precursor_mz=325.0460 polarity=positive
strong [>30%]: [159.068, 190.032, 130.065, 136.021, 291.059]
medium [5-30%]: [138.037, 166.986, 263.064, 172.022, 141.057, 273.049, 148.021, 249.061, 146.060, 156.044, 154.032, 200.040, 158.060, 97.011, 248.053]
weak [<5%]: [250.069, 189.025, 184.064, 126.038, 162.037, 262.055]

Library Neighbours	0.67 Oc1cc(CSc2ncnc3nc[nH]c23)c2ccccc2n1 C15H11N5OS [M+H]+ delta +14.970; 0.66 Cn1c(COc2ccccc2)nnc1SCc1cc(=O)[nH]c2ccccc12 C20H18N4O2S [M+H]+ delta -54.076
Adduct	[M+H]+
Neutral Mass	324.0391
Candidate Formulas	C15H14FO3PS (+0.6 ppm), C17H12N2OS2 (-1.2 ppm), C8H9F5N2O6 (+2.0 ppm), C11H17ClF4S2 (-2.8 ppm), C9H11ClF2N6OS (+4.8 ppm); 53 CHNOPSFCl formulas within 5 ppm
Formula	C17H12N2OS2
Fragments	190.032 C10H8NOS+, 159.068 C10H9NO+, 130.065 C9H8N+
Groups	thioether; benzene ring; pyridine; thiazole
Smiles	O=c1cc(CSc2nc3ccccc3s2)c2ccccc2[nH]1
Instrument	Orbitrap ID-X
Collision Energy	NCE 60
